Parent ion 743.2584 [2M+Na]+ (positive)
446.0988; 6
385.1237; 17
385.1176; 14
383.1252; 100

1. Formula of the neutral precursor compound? C18H21ClN4O2
2. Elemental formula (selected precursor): C36H42Cl2N8NaO4+
3. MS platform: Bruker timsTOF Pro 2
4. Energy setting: 60 eV
5. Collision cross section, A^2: 264.9
